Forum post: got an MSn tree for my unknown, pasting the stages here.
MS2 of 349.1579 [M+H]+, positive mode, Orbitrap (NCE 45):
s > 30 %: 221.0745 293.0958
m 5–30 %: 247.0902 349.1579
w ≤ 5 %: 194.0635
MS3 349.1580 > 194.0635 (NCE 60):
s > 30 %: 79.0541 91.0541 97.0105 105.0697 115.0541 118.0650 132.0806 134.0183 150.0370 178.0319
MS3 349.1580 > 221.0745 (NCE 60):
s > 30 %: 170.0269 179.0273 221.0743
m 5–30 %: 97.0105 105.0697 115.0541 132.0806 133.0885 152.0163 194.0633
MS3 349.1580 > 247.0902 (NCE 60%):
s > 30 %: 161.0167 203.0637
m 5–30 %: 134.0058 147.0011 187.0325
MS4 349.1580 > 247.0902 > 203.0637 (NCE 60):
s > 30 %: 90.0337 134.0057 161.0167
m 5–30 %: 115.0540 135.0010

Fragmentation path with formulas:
C18H25N2O3S+ -(C7H12O2)-> C11H13N2OS+
C18H25N2O3S+ -(C5H10O2)-> C13H15N2OS+ -(C2H4O)-> C11H11N2S+
FORMULA	C18H24N2O3S
SMILES	CCCCOC(=O)C(C)n1cnc2sc3c(c2c1=O)CCC(C)C3
